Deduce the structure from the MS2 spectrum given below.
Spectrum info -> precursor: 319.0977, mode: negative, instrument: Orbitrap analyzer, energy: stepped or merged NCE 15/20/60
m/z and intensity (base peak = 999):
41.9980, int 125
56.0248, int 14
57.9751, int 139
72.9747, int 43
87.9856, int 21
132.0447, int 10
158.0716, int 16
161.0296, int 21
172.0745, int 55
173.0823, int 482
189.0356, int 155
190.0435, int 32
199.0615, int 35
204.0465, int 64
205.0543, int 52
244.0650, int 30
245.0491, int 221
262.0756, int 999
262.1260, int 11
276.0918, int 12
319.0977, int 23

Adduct [M-H]- -> M = 319.0977 + 1.0073 = 320.1050 Da
33 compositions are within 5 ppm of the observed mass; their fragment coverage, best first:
C13H16N6O2S -1.8 ppm, 99%
C8H16F4N6OS +2.3 ppm, 99%
C10H14F2N6O4 +1.6 ppm, 89%
Rather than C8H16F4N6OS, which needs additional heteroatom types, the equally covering C13H16N6O2S is selected (-1.8 ppm, RDBE 9).
Subformula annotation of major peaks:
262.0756 C11H12N5OS-, loss of C2H3NO
245.0491 C11H9N4OS-, loss of C2H6N2O
205.0543 C9H9N4S-, loss of C4H6N2O2
204.0465 C9H8N4S-, loss of C4H7N2O2
189.0356 C9H7N3S-, loss of C4H8N3O2
57.9751 CNS-, loss of C12H15N5O2
41.9980 CNO-, loss of C12H15N5OS; cyanate
Possible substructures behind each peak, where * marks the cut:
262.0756 *NC(=O)CSc1nnc(-c2ccc(C)cc2)n1N
245.0491 *C(=O)CSc1nnc(-c2ccc(C)cc2)n1N
205.0543 *Sc1nnc(-c2ccc(C)cc2)n1N
204.0465 *Sc1nnc(-c2ccc(C)cc2)n1N
Everything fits CNC(=O)NC(=O)CSc1nnc(-c2ccc(C)cc2)n1N, a C13H16N6O2S molecule.
